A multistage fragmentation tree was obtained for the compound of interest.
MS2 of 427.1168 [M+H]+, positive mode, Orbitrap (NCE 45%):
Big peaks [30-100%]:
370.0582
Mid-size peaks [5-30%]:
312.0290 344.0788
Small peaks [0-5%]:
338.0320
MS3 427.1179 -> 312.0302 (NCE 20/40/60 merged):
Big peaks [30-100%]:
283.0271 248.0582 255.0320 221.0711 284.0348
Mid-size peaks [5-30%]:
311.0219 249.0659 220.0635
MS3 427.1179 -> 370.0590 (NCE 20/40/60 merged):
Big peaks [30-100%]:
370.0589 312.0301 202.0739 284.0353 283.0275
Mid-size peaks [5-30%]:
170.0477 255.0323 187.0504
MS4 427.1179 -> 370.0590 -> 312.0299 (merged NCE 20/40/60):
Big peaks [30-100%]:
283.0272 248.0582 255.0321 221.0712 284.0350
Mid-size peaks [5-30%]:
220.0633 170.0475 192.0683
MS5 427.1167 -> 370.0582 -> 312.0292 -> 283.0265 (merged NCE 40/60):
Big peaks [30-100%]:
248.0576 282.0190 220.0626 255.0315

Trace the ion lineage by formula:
C21H20ClN4O4+ -(C3H7N)-> C18H13ClN3O4+ -(C2H4NO)-> C16H9ClN2O3+ -(CHO)-> C15H8ClN2O2+
1. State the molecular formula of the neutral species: C21H19ClN4O4
2. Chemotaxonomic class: Organoheterocyclic compounds > Quinolines and derivatives > Quinoline carboxamides
3. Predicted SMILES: COc1cc2nccc(Oc3ccc(NC(=O)NC4CC4)c(Cl)c3)c2cc1C(N)=O
4. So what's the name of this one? Lenvatinib
